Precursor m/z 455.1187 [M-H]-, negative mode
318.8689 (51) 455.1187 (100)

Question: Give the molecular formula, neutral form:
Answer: C24H25ClN2O3S
Question: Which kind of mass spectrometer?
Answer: Orbitrap ID-X
Question: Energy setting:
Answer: NCE 20
